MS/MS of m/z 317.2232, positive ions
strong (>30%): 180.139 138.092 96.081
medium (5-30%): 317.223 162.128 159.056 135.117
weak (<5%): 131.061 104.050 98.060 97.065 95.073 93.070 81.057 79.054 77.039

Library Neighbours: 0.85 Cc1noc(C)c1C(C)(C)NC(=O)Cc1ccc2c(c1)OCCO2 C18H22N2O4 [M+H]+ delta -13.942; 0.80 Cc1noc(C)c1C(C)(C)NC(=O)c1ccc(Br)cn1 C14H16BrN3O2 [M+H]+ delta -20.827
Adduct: [M+H]+
Candidate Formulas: C19H28N2O2 (+2.7 ppm), C14H29ClN6 (+5.4 ppm), C16H32N2O2S (-8.0 ppm); 12 CHNOPSFCl formulas within 10 ppm
Formula: C19H28N2O2
Fragments: 180.139 C11H18NO+, 159.056 C9H7N2O+, 138.092 C8H12NO+, 135.117 C10H15+, 96.081 C6H10N+
Groups: amide
Smiles: Cc1noc(C)c1C(C)(C)NC(=O)C1C2CC3CC(C2)CC1C3
Name: N-[2-(3,5-dimethyl-1,2-oxazol-4-yl)propan-2-yl]adamantane-2-carboxamide
Instrument: Bruker timsTOF Pro 2
Collision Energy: 40 eV
Ccs: 181.4
